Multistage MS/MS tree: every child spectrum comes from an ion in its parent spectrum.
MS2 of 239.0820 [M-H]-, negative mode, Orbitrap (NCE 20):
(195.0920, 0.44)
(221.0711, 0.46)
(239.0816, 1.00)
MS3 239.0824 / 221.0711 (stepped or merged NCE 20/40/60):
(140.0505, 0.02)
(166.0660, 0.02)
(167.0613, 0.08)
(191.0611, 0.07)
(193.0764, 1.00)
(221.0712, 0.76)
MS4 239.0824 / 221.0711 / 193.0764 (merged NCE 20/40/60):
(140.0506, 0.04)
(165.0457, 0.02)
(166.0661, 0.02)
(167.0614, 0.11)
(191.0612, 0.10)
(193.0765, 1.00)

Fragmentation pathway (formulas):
C14H11N2O2-, minus H2O gives C14H9N2O-, minus CO gives C13H9N2-
Molecular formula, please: C14H12N2O2
Write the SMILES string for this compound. c12ccccc1c1ccnc(CCC(=O)O)c1[nH]2
Assigned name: 3-(9H-pyrido(3,4-b)indol-1-yl)propanoic acid
